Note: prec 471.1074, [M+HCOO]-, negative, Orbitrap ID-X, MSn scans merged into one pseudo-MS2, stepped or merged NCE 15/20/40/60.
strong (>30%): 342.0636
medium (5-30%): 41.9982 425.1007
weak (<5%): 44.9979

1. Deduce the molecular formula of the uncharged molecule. C21H19ClN4O4
2. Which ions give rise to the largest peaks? 425.1007 C21H18ClN4O4-; 342.0636 C17H13ClN3O3-; 41.9982 CNO-
3. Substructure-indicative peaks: 41.9982 = cyanate
4. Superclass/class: Organoheterocyclic compounds > Quinolines and derivatives > Quinoline carboxamides
5. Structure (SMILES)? COc1cc2nccc(Oc3ccc(NC(=O)NC4CC4)c(Cl)c3)c2cc1C(N)=O
6. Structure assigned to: Lenvatinib
